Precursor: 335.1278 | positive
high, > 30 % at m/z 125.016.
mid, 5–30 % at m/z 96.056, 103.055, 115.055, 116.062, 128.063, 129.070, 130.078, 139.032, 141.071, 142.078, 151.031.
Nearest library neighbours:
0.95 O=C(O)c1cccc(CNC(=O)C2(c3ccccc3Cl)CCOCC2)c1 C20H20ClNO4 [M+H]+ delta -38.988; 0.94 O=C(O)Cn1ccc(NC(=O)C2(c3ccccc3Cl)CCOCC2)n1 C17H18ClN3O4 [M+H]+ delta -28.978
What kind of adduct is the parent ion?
[M+H]+
Which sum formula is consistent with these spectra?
C16H19ClN4O2
Fragment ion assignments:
142.078 C11H10+; 130.078 C10H10+; 125.016 C7H6Cl+; 116.062 C9H8+; 115.055 C9H7+
In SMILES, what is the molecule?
CC(NC(=O)C1(c2ccccc2Cl)CCOCC1)c1nc[nH]n1
Identity:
4-(2-chlorophenyl)-N-[1-(1H-1,2,4-triazol-3-yl)ethyl]oxane-4-carboxamide
MS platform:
Bruker timsTOF Pro 2
Energy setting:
60 eV
Collision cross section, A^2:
174.4
